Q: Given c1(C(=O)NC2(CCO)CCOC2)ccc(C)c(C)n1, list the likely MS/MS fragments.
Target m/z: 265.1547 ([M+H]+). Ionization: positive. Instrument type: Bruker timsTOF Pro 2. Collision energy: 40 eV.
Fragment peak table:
HIGH [above 30% of base peak]: [106.0662]
MID [5-30%]: [77.0390,79.0548,97.0652,133.0775,134.0613]
LOW [below 5%]: [69.0707,151.0876]
CCS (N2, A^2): 161.9
